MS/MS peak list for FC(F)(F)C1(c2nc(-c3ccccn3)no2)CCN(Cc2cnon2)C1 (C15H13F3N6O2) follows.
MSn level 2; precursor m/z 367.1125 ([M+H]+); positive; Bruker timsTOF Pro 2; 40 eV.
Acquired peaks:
78.034 : 28 <C5H4N+>
89.020 : 7 <C4H3F2+>
109.026 : 24 <C4H4F3+>
120.056 : 9 <C6H6N3+>
126.035 : 7
132.056 : 54 <C7H6N3+>
137.021 : 96
146.039 : 20
150.053 : 100 <C6H7F3N+>
208.069 : 6 <C10H8F2N3+>
236.063 : 7 <C11H8F2N3O+>
245.084 : 33 <C12H10FN4O+>
256.070 : 55 <C11H9F3N3O+>
257.078 : 14
265.090 : 35 <C12H11F2N4O+>
297.096 : 16 <C13H12F3N4O+>
Ion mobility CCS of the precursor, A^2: 175.0
